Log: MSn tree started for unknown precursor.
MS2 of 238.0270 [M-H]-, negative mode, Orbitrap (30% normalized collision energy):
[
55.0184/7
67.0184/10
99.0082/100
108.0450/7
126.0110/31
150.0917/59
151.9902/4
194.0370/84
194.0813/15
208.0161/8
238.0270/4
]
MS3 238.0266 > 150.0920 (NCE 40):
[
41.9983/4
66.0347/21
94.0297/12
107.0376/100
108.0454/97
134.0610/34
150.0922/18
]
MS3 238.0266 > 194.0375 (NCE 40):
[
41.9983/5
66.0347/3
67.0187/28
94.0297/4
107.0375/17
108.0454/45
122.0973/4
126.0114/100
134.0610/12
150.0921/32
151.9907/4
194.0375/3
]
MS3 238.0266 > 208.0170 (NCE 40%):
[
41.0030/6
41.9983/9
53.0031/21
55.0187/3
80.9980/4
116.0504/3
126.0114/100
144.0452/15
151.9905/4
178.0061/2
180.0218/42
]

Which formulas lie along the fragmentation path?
C11H9ClNO3- -(CO2)-> C10H9ClNO-
C11H9ClNO3- -(CH2O)-> C10H7ClNO2-
{"formula": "C11H10ClNO3", "smiles": "O=C(O)C1CC(=O)N(c2cccc(Cl)c2)C1"}
